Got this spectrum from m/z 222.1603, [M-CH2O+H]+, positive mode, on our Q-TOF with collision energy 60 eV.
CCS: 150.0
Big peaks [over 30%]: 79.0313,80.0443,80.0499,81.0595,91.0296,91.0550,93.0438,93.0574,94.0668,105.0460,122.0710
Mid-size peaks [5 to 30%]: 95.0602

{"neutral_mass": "251.1634", "formula": "C13H21N3O2", "precursor_ion": "C12H20N3O+", "fragments": "122.0710 C6H8N3+; 105.0460 C6H5N2+; 95.0602 C5H7N2+; 94.0668 C6H8N+; 93.0574 C6H7N+; 93.0438 C5H5N2+; 91.0296 C5H3N2+; 80.0499 C5H6N+", "smiles": "Cc1ccnc(CN2CC(CO)OC(C)(C)C2)n1"}
